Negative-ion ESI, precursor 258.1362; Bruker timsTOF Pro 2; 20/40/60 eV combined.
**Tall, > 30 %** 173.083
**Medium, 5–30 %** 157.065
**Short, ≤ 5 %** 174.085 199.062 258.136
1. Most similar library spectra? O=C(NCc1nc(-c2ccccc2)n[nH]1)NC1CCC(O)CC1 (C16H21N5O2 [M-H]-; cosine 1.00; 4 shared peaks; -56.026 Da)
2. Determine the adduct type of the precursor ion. [M-H]-
3. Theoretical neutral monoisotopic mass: 259.1433
4. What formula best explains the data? C13H17N5O
5. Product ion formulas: 199.062 C10H7N4O-; 173.083 C9H9N4-
6. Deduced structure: CCCNC(=O)NCc1nc(-c2ccccc2)n[nH]1
